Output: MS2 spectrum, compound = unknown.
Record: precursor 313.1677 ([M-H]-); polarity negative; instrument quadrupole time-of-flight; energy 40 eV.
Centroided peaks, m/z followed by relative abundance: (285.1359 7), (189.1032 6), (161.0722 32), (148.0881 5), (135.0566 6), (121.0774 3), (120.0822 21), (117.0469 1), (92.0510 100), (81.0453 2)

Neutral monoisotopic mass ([M-H]-): 313.1677 + 1.0073 = 314.1750 Da
Even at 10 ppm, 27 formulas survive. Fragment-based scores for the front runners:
C14H23FN4O3 -1.4 ppm, 95%
C17H22N4O2 +2.2 ppm, 98%
C12H23ClN8 +5.0 ppm, 95%
C10H19FN10O +7.1 ppm, 95%
C17H22N4O2 (+2.2 ppm, RDBE 9) gives the best fit to the product ions.
Key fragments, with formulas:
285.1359 C15H17N4O2-, loss of ethylene (C2H4)
189.1032 C11H13N2O-, loss of C6H8N2O
161.0722 C9H9N2O-, loss of C8H12N2O
148.0881 C8H10N3-, loss of C9H11NO2
135.0566 C7H7N2O-, loss of C10H14N2O
120.0822 C8H10N-, loss of C9H11N3O2
92.0510 C6H6N-, loss of C11H15N3O2
Fragment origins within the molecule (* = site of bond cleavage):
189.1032 *CC(*)NC(=O)c1cc[nH]c1C1CCC1
161.0722 *NC(=O)c1cc[nH]c1C1CCC1
148.0881 *NC1CC(*)C1n1cc(C)cn1
135.0566 *c1cnn(C2C(*)CC2O)c1
Final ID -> c1(C)cnn(C2C(O)CC2NC(=O)c2cc[nH]c2C2CCC2)c1 | C17H22N4O2
